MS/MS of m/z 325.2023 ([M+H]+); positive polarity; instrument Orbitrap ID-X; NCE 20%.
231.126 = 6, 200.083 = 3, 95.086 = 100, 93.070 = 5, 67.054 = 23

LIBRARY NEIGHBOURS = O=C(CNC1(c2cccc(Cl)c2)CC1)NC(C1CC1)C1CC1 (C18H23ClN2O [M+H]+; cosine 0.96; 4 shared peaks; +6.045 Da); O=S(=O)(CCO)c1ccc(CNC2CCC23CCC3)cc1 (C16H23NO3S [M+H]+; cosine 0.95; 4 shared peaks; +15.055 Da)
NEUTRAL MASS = 324.1950
FORMULA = C19H24N4O
FRAGMENTS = 95.086 C7H11+, 93.070 C7H9+, 67.054 C5H7+
SMILES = Cc1cn(-c2ccccc2)nc1NC(=O)N(C)C(C1CC1)C1CC1
